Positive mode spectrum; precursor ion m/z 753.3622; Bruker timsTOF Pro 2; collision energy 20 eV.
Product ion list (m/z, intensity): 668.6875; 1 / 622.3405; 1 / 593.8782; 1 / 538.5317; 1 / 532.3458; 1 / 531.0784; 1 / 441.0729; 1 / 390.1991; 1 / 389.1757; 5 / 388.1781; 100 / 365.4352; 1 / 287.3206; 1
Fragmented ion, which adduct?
[2M+Na]+
Computed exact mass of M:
365.1870
Proposed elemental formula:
C19H28ClN3O2
